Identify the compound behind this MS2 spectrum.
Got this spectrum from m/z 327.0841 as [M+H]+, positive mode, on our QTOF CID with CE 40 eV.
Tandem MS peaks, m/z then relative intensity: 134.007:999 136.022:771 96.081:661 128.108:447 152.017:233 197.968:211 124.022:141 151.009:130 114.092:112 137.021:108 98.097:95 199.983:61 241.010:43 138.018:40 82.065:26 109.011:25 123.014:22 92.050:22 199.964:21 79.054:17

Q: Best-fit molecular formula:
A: C14H18N2O3S2
Q: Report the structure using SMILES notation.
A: COCC1CCCN(S(=O)(=O)c2cnc3ccsc3c2)C1
